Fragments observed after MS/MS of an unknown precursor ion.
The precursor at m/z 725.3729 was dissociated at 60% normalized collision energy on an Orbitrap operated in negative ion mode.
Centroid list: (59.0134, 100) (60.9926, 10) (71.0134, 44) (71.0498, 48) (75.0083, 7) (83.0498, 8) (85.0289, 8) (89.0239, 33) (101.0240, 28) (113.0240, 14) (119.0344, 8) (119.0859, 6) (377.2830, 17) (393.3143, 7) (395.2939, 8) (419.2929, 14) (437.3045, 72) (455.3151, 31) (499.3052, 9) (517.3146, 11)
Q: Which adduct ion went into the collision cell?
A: [M+HCOO]-
Q: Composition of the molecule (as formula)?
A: C36H56O12
Q: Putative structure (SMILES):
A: CC1CCC2(C(=O)OC3OC(CO)C(O)C(O)C3O)CCC3(C)C(=CCC4C5(C)CC(O)C(O)C(C)(C(=O)O)C5CCC43C)C2C1(C)O
Q: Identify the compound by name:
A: Suavissimoside R1
Q: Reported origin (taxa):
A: Rubus rigidus, Rubus ellipticus and 2 more
